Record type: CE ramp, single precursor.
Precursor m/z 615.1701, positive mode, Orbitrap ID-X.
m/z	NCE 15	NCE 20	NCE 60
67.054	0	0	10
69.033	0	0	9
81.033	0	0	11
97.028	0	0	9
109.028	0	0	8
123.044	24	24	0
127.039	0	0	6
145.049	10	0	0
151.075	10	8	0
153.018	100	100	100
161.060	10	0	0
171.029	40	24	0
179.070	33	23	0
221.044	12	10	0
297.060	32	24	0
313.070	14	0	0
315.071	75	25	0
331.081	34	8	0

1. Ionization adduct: [M+H-H2O]+
2. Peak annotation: 331.081 C17H15O7+, 315.071 C13H15O9+, 313.070 C17H13O6+, 297.060 C13H13O8+, 221.044 C11H9O5+, 179.070 C10H11O3+, 171.029 C7H7O5+, 153.018 C7H5O4+
3. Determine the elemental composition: C30H32O15
4. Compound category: Lipids and lipid-like molecules > Prenol lipids
5. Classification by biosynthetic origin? Terpenoids; Monoterpenoids; Pinane monoterpenoids
6. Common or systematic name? galloylpaeoniflorin
7. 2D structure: CC12CC3(O)OC(O1)C1(COC(=O)c4ccccc4)C3CC21OC1OC(COC(=O)c2cc(O)c(O)c(O)c2)C(O)C(O)C1O
